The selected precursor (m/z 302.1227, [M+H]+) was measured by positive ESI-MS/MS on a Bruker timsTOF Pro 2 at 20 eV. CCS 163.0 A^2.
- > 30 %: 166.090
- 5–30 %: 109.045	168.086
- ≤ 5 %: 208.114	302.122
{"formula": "C14H20FNO3S", "smiles": "CCS(=O)(=O)CC(C)N(C)C(=O)Cc1ccccc1F"}
